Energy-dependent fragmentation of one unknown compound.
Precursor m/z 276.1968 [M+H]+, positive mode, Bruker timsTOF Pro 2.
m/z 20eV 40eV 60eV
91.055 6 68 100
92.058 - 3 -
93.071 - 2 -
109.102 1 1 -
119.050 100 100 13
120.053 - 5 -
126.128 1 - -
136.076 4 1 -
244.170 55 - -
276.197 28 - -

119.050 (C8H7O+) rules the low-energy spectrum, and 91.055 (C7H7+) rules the high-energy one.
- Major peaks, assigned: 244.170 C16H22NO+; 119.050 C8H7O+; 91.055 C7H7+
- What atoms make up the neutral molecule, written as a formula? C17H25NO2
- Predicted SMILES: COCCC1(CNC(=O)c2ccccc2C)CCCC1
- Name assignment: N-{[1-(2-methoxyethyl)cyclopentyl]methyl}-2-methylbenzamide
